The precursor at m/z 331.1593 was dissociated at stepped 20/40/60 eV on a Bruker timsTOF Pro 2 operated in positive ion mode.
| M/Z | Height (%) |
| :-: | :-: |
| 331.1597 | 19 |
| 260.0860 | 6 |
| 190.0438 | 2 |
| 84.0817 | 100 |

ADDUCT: [M+H]+
FORMULA: C17H22N4OS
FRAGMENTS: 260.0860 C13H14N3OS+; 84.0817 C5H10N+
SMILES: c1cccc(-n2c(CN3CCCC3)nnc2SC2CCOC2)c1
